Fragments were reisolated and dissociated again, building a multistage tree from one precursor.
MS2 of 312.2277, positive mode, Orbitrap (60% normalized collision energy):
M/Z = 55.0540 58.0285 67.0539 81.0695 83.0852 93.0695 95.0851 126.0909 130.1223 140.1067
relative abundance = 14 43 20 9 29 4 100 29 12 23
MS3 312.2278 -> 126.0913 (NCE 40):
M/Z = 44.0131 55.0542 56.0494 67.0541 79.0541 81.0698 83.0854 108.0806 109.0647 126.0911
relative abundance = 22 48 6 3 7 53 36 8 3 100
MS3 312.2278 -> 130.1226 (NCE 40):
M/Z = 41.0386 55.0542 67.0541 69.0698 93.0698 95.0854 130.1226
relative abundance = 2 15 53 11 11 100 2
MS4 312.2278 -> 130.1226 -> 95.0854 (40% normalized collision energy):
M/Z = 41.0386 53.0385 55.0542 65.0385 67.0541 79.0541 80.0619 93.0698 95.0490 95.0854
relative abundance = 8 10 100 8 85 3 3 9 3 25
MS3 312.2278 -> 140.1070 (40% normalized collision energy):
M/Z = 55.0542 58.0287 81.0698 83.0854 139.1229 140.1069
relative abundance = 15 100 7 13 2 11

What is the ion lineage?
C16H30N3O3+ -(C9H18N2O2)-> C7H12NO+
C16H30N3O3+ -(C9H14N2O2)-> C7H16NO+ -(H5NO)-> C7H11+
C16H30N3O3+ -(C8H16N2O2)-> C8H14NO+
adduct: [M+H]+
formula: C16H29N3O3
smiles: C1CC(NC(=O)NC2CCCCC2CO)CCC1C(=O)NC
